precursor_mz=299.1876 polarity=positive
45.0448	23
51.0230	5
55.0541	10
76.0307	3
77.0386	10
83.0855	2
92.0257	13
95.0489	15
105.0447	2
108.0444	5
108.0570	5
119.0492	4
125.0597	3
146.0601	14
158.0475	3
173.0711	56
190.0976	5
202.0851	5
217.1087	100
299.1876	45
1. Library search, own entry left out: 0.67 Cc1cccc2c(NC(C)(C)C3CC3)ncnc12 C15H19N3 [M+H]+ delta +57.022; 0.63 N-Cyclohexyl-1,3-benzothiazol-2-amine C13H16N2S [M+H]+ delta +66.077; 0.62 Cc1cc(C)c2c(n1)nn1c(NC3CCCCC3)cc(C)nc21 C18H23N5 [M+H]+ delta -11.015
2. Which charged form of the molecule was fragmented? [M+H]+
3. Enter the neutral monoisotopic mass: 298.1794
4. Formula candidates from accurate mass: C9H24ClFN8 (+2.3 ppm), C17H22N4O (+3.2 ppm), C17H30S2 (+4.8 ppm); 8 CHNOPSFCl formulas within 5 ppm
5. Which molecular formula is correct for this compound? C17H22N4O
6. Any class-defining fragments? 77.0386 = phenyl
7. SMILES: COc1ccc(Nc2cc(NC3CCCCC3)ncn2)cc1
8. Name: VUT-MK142
9. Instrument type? Orbitrap ID-X, MSn scans merged into one pseudo-MS2
10. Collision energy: merged NCE 20/40/45/60
